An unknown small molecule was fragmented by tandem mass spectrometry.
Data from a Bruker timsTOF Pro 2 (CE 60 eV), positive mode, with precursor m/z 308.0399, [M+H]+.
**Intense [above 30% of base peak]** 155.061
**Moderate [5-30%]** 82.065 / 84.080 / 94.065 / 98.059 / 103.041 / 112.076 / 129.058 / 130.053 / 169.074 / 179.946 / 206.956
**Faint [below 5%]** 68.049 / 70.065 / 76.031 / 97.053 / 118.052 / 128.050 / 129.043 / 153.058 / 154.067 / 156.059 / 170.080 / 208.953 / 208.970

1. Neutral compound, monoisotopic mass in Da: 307.0320
2. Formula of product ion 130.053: C8H6N2+
3. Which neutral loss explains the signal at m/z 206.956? C5H11NO
4. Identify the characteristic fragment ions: 84.080 = tetrahydropyridinium (piperidine type)
5. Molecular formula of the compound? C13H14BrN3O
6. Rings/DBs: 8
7. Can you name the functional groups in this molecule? lactam, aniline nitrogen, nitrile, benzene ring, aryl bromide
8. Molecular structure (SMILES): CN1CC(Nc2ccc(Br)cc2C#N)CCC1=O
9. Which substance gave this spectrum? 5-bromo-2-[(1-methyl-6-oxopiperidin-3-yl)amino]benzonitrile
